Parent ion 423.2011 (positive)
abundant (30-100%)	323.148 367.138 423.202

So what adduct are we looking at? [M+Na]+
Formulas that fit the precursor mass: C21H28N4O4 (+2.1 ppm), C19H30F2N4OS (+2.6 ppm), C16H34FN2O6P (-4.9 ppm), C16H28F4N4O3 (+5.3 ppm), C17H30FN6O2P (-8.3 ppm); 82 CHNOPSFCl formulas within 10 ppm
What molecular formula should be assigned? C21H28N4O4
Identify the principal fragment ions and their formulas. 367.138 C17H20N4NaO4+, 323.148 C16H20N4NaO2+
What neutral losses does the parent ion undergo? C4H8 (butene) to 367.138; C5H8O2 (a Boc group, as isobutene + CO2) to 323.148
Putative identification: tert-butyl 4-methyl-4-[4-(3-methyl-1,2,4-oxadiazol-5-yl)benzamido]piperidine-1-carboxylate
Give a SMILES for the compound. c1(-c2ccc(C(=O)NC3(C)CCN(C(=O)OC(C)(C)C)CC3)cc2)nc(C)no1
Instrument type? Bruker timsTOF Pro 2
Collision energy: 20 eV
CCS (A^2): 212.9
